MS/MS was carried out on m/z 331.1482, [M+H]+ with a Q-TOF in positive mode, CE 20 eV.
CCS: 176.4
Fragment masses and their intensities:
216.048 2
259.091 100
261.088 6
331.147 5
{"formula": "C18H22N2O2S", "rdbe": "9", "smiles": "CC1(C)COCCN1C(=O)c1csc(CCc2ccccc2)n1"}
